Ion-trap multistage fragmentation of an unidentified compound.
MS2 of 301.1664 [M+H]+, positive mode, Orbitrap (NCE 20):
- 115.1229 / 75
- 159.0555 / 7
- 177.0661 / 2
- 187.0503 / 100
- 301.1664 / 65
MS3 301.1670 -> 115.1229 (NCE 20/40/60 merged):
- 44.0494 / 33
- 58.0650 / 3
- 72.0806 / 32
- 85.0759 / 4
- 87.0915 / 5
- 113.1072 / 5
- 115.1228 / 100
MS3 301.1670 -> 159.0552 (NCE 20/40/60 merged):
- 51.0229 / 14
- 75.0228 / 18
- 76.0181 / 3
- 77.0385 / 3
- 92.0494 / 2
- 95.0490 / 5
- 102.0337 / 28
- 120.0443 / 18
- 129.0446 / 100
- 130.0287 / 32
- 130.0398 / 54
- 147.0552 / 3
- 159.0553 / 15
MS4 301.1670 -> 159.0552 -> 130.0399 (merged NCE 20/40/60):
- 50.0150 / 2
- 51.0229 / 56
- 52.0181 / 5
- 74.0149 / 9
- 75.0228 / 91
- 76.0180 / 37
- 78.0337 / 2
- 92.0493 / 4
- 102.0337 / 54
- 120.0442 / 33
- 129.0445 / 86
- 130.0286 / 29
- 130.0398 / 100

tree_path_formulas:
C16H21N4O2+ -(C10H6N2O2)-> C6H15N2+
C16H21N4O2+ -(C7H14N2O)-> C9H7N2O+
What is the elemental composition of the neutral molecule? C16H20N4O2. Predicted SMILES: CCN1CCN(C(=O)Cn2cnc3ccccc3c2=O)CC1.
